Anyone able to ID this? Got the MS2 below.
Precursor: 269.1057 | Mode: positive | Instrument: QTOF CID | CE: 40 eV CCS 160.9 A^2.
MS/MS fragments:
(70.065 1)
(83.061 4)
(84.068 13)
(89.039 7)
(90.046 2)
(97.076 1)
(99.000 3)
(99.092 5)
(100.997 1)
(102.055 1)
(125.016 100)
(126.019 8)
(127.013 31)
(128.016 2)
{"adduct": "[M+H]+", "precursor_ion": "C13H18ClN2O2+", "fragments": "125.016 C7H6Cl+, 99.092 C5H11N2+, 89.039 C7H5+, 84.068 C4H8N2+, 83.061 C4H7N2+", "diagnostic_ions": "125.016 = chlorobenzyl", "formula": "C13H17ClN2O2", "rdbe": "6", "smiles": "O=C(O)CN1CCN(Cc2cccc(Cl)c2)CC1", "name": "2-{4-[(3-chlorophenyl)methyl]piperazin-1-yl}acetic acid"}
